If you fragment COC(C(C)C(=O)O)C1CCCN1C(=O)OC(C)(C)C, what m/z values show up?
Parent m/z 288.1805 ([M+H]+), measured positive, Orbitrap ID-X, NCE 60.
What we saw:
55.0540:6 67.0539:18 68.0492:5 69.0332:5 70.0648:7 82.0648:12 83.0726:13 93.0696:7 95.0852:34 110.0961:100 138.0910:32 156.1016:7
